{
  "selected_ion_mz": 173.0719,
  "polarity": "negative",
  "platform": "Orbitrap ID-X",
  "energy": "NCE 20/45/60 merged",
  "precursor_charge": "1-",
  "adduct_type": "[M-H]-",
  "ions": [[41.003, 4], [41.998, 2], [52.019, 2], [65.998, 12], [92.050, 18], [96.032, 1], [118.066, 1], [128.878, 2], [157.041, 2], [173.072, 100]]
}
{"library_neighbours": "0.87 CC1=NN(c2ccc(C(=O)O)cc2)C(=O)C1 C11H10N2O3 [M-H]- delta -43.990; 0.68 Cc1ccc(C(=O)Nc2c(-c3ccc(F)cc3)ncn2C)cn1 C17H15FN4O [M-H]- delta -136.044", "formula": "C10H10N2O", "precursor_ion": "C10H9N2O-", "fragments": "92.050 C6H6N-; 65.998 C3NO-; 41.003 C2HO-", "class": "Pyrazolines", "np_class": "Alkaloids / Anthranilic acid alkaloids", "groups": "lactam; benzene ring", "smiles": "N1=C(C)CC(=O)N1c1ccccc1", "name": "edaravone", "reported_from": "Homo sapiens"}
